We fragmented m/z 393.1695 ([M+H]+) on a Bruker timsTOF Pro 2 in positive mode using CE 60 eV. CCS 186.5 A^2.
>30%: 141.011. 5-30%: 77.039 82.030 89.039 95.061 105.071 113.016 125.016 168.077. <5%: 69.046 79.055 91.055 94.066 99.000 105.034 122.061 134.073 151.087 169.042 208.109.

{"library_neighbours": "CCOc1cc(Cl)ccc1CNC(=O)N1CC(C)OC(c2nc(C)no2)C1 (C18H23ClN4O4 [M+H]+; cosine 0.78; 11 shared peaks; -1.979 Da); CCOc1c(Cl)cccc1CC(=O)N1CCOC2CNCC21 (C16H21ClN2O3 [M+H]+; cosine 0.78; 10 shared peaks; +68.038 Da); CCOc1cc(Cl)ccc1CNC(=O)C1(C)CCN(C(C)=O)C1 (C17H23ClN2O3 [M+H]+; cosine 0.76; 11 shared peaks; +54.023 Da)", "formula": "C19H25ClN4O3", "groups": "secondary amine, benzene ring, pyrrolidine, pyrimidine, aryl chloride", "smiles": "n1(C)c(N2CCC(NCc3cccc(Cl)c3OCC)C2)cc(=O)n(C)c1=O"}
